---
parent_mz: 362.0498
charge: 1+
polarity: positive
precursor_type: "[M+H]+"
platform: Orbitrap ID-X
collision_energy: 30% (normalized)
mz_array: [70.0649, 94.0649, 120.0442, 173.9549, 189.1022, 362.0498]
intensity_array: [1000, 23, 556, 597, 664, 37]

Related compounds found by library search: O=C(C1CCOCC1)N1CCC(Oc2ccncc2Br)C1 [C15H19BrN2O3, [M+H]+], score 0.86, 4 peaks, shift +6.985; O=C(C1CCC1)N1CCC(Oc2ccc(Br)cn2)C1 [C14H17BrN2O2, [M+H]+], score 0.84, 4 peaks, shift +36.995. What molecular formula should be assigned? C16H16BrN3O2. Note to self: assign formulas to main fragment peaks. 189.1022 C11H13N2O+; 173.9549 C5H5BrNO+; 70.0649 C4H8N+. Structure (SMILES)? O=C(Cc1cccnc1)N1CCC(Oc2ccncc2Br)C1.
